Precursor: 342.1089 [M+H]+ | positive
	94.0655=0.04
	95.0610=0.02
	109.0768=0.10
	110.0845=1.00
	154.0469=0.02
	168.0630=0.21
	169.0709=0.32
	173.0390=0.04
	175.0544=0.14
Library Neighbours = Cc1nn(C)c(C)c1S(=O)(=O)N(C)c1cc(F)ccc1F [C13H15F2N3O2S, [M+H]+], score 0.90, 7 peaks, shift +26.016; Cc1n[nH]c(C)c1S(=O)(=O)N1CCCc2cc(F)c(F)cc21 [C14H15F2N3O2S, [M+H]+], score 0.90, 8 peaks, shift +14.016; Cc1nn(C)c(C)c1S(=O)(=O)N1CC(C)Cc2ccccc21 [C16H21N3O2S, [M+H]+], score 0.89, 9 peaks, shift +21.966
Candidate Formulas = C15H17F2N3O2S (+2.0 ppm), C12H16ClN7O3 (+3.8 ppm), C11H24N3O3PS2 (+5.7 ppm), C8H14F3N9OS (+6.5 ppm), C14H16F5NO3 (-10.0 ppm); 81 CHNOPSFCl formulas within 10 ppm
Formula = C15H17F2N3O2S
Groups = aniline nitrogen, sulfonamide, benzene ring, pyrazole, aryl fluoride
Smiles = Cc1nn(C)c(C)c1S(=O)(=O)N1CCCc2cc(F)c(F)cc21
Instrument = Bruker timsTOF Pro 2
Collision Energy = 40 eV
